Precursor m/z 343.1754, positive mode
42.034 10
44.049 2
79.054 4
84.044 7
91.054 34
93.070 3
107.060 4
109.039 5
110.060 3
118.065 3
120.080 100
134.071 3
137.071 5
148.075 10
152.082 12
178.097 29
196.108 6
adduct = [M+H]+
formula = C18H22N4O3
fragments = 196.108 C9H14N3O2+, 178.097 C9H12N3O+, 152.082 C7H10N3O+, 148.075 C9H10NO+, 120.080 C8H10N+, 91.054 C7H7+, 84.044 C4H6NO+, 42.034 C2H4N+
rdbe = 10
smiles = Cc1cc(=O)n(CC(=O)N(C)c2ccccc2)c(N2CCOCC2)n1
name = N-METHYL-2-[4-METHYL-2-(MORPHOLIN-4-YL)-6-OXO-1,6-DIHYDROPYRIMIDIN-1-YL]-N-PHENYLACETAMIDE
instrument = Orbitrap ID-X
collision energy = 60% (normalized)
